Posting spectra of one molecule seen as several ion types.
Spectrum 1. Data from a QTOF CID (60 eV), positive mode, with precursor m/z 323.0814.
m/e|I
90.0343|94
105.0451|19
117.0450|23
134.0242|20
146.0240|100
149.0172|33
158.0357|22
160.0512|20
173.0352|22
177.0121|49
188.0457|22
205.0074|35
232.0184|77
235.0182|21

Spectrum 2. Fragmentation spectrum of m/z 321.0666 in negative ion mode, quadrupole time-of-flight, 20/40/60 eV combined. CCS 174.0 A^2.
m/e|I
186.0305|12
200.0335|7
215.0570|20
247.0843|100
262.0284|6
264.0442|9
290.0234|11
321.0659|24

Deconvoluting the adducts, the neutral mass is 322.0741 from 323.0814 as [M+H]+, 322.0739 from 321.0666 as [M-H]-.
1. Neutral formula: C13H14N4O4S
2. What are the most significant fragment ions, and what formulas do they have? from the [M+H]+ precursor, 232.0184 C10H6N3O2S+, 205.0074 C9H5N2O2S+, 188.0457 C9H6N3O2+, 177.0121 C8H5N2OS+, 173.0352 C9H5N2O2+
3. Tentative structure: CNC(=O)CSc1nc2nc(C)cc(C(=O)OC)c2c(=O)[nH]1
4. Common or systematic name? methyl 7-methyl-2-{[(methylcarbamoyl)methyl]sulfanyl}-4-oxo-3H,4H-pyrido[2,3-d]pyrimidine-5-carboxylate
